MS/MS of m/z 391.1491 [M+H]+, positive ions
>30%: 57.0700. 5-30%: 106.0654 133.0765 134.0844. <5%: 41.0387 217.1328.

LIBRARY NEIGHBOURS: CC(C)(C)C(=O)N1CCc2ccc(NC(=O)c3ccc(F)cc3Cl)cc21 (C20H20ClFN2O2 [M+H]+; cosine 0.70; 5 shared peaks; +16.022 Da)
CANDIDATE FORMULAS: C14H23ClN6O5 (-0.1 ppm), C20H23FN2O3S (+1.2 ppm), C12H27N2O10P (+3.8 ppm), C14H26Cl2F2N4O2 (+4.4 ppm), C11H28FN6O2PS2 (-4.8 ppm); 67 CHNOPSFCl formulas within 5 ppm
FORMULA: C20H23FN2O3S
PRECURSOR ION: C20H24FN2O3S+
FRAGMENTS: 134.0844 C8H10N2+; 133.0765 C8H9N2+; 106.0654 C7H8N+; 57.0700 C4H9+
SMILES: Cc1cc(F)ccc1S(=O)(=O)Nc1ccc2c(c1)N(C(=O)C(C)(C)C)CC2
INSTRUMENT: Orbitrap ID-X
COLLISION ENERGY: NCE 60
